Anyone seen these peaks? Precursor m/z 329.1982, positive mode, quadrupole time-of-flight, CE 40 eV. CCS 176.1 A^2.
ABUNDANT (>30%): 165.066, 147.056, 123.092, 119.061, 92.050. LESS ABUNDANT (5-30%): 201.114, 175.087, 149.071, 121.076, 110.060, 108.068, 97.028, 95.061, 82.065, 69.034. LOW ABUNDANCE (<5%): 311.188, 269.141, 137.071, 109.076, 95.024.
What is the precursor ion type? [M+H]+
Which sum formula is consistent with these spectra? C18H24N4O2
Proposed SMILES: Cc1cccnc1N(C)C(=O)C1CCOC1c1ccnn1C(C)C
